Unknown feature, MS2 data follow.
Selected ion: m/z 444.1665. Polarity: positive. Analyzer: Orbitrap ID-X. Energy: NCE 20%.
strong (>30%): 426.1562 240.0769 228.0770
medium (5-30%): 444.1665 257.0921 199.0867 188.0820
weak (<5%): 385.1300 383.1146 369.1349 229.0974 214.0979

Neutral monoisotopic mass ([M+H]+): 444.1665 - 1.0073 = 443.1592 Da
97 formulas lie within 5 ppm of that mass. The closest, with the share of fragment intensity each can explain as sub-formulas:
C24H21N5O4 -0.3 ppm, 100%
C19H22ClN9O2 +1.6 ppm, 100%
C18H22N9O3P +2.0 ppm, 100%
Tied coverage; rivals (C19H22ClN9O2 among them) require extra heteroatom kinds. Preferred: C24H21N5O4, -0.3 ppm, RDBE 17.
Fragment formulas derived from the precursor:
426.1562 C24H20N5O3+, loss of water (H2O)
383.1146 C22H15N4O3+, loss of C2H7NO
369.1349 C22H17N4O2+, loss of C2H5NO2
257.0921 C14H13N2O3+, loss of C10H9N3O
240.0769 C13H10N3O2+, loss of C11H12N2O2
228.0770 C12H10N3O2+, loss of C12H12N2O2
214.0979 C12H12N3O+, loss of C12H10N2O3
199.0867 C12H11N2O+, loss of C12H11N3O3
188.0820 C10H10N3O+, loss of C14H12N2O3
Isolated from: Aspergillus fischeri
Pretty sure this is Cottoquinazoline F, C24H21N5O4, SMILES CC1NC2N(C1=O)c1ccccc1C21CC2C(=O)N(C)C(O1)c1nc3ccccc3c(=O)n12.
